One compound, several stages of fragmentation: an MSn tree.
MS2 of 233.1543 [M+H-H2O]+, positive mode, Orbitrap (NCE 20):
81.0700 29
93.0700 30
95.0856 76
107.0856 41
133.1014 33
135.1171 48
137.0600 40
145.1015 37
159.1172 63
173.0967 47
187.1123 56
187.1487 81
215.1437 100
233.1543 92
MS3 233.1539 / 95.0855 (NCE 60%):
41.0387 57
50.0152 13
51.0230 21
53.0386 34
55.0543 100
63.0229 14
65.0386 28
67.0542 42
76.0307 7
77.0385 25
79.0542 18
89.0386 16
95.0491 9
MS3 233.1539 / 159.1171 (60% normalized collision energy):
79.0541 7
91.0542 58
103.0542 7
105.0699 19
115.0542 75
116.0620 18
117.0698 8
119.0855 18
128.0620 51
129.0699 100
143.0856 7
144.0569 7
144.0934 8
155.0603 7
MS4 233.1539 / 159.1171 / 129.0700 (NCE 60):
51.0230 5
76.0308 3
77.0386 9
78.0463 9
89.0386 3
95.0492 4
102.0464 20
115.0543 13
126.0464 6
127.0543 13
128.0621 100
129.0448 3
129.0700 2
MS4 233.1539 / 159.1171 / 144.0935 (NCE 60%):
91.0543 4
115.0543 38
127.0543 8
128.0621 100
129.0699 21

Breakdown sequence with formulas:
C15H21O2+, minus C8H10O2 gives C7H11+
C15H21O2+, minus C3H6O2 gives C12H15+, minus C2H6 gives C10H9+
C15H21O2+, minus C3H6O2 gives C12H15+, minus CH3 gives C11H12+
Which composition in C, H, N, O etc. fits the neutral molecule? C15H22O3. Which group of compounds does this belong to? Terpene lactones. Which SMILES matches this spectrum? C1(C(C)=CCCC(C)(O)C=C)CC=C(C)C(=O)O1.
